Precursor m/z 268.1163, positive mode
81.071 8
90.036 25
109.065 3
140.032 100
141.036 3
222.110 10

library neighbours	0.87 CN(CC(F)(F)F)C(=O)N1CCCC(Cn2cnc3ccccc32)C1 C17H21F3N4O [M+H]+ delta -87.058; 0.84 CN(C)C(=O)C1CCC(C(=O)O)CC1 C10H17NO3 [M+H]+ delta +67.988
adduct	[M+H]+
formula	C11H16F3NO3
precursor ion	C11H17F3NO3+
neutral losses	CH2O2 (formic acid (or H2O + CO)) to 222.110
rdbe	3
smiles	CN(CC(F)(F)F)C(=O)C1CCCC(C(=O)O)C1
name	3-[methyl(2,2,2-trifluoroethyl)carbamoyl]cyclohexane-1-carboxylic acid
instrument	Bruker timsTOF Pro 2
collision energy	40 eV
ccs	150.7
